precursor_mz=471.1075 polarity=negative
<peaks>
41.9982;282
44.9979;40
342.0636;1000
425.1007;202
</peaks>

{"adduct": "[M+HCOO]-", "formula": "C21H19ClN4O4", "fragments": "425.1007 C21H18ClN4O4-, 342.0636 C17H13ClN3O3-, 41.9982 CNO-", "name": "Lenvatinib", "smiles": "COc1cc2nccc(Oc3ccc(NC(=O)NC4CC4)c(Cl)c3)c2cc1C(N)=O", "instrument": "Orbitrap ID-X", "collision_energy": "stepped or merged NCE 15/20/60"}
